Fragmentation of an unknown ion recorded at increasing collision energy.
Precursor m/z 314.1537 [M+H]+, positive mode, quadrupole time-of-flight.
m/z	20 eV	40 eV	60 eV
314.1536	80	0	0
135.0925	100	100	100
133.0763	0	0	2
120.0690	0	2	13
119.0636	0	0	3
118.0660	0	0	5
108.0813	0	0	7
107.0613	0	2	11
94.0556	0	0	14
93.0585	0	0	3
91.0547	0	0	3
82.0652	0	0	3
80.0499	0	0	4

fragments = 135.0925 C8H11N2+; 120.0690 C7H8N2+; 107.0613 C6H7N2+
formula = C14H23N3O3S
smiles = O=S(=O)(CCC1CCCO1)NCc1cn2c(n1)CCCC2
